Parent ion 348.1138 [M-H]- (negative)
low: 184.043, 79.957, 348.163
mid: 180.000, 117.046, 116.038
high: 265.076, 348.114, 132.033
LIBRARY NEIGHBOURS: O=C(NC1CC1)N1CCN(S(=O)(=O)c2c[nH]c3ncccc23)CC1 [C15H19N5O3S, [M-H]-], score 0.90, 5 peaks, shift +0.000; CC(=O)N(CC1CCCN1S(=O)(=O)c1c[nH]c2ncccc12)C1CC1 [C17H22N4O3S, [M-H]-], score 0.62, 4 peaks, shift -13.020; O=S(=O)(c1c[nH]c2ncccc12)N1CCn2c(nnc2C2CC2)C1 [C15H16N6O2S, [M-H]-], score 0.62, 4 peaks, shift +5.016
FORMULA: C15H19N5O3S
SMILES: C=CCNC(=O)N1CCN(S(=O)(=O)c2c[nH]c3ncccc23)CC1
INSTRUMENT: Orbitrap ID-X
COLLISION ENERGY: NCE 20/30/45/60 merged
